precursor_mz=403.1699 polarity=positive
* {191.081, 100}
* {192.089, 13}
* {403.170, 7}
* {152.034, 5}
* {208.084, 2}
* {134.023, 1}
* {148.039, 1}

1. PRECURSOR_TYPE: [M+H]+
2. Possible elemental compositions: C12H25F6N4O2P (+1.7 ppm), C12H28FN6O4PS (+2.9 ppm), C21H26N2O4S (+3.2 ppm), C12H23N10O4P (-3.8 ppm); 68 CHNOPSFCl formulas within 5 ppm
3. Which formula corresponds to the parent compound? C21H26N2O4S
4. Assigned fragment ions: 192.089 C10H12N2O2+; 191.081 C10H11N2O2+
5. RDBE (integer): 10
6. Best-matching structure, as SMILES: Cc1c(C)c(C)c(S(=O)(=O)Nc2ccc3c(c2)C(=O)N(C)CCO3)c(C)c1C
7. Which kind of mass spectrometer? Orbitrap ID-X
8. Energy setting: NCE 30
